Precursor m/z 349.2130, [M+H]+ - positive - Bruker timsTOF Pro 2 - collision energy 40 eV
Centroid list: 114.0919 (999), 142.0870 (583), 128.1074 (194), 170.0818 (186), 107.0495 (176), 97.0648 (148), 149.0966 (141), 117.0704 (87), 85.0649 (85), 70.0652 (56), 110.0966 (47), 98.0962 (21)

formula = C19H28N2O4
smiles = CC(C)Oc1cccc(CN(C)C(=O)CN2CCCCC(O)C2=O)c1
